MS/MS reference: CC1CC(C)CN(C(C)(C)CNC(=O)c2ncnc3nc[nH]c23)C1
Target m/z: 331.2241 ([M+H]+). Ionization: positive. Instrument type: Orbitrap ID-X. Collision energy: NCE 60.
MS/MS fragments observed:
55.0542(100) <C4H7+>
72.0807(22) <C4H10N+>
97.1012(11) <C7H13+>
114.1278(100) <C7H16N+>
119.0353(29) <C5H3N4+>
121.0509(12) <C5H5N4+>
137.0460(47)
146.0463(21) <C6H4N5+>
154.1592(12) <C10H20N+>
160.0620(8) <C7H6N5+>
173.0825(41)
200.0935(81) <C10H10N5+>
